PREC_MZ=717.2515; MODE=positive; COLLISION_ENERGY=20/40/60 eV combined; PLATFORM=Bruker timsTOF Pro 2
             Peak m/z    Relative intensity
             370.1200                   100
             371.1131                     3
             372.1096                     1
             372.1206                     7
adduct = [2M+Na]+
formula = C17H21N3O3S
